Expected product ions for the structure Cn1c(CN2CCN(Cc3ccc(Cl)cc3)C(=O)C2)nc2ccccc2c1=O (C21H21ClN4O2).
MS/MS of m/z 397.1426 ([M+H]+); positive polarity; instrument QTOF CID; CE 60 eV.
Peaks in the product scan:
125.0157 999 C7H6Cl+
166.0423 169 C9H9ClN+
139.0313 118 C8H8Cl+
209.0844 92 C11H14ClN2+
103.0545 61 C8H7+
89.0391 37 C7H5+
194.0609 35
131.0729 29 C9H9N+
